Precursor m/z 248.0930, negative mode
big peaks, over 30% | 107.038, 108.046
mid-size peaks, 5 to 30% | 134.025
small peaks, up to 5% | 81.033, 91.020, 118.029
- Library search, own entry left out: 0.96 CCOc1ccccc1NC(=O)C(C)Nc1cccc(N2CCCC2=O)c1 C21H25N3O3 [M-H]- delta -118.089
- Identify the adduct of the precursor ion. [M-H]-
- Which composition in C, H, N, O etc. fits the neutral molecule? C13H15NO4
- Which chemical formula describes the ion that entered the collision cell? C13H14NO4-
- What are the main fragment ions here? 134.025 C7H4NO2-, 108.046 C6H6NO-, 107.038 C6H5NO-
- Degrees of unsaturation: 7
- Please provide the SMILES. CCOc1ccccc1N1CC(C(=O)O)CC1=O
- Assigned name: 1-(2-ethoxyphenyl)-5-oxopyrrolidine-3-carboxylic acid
- Instrument: Bruker timsTOF Pro 2
- Which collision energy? 60 eV
- Collision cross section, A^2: 159.2
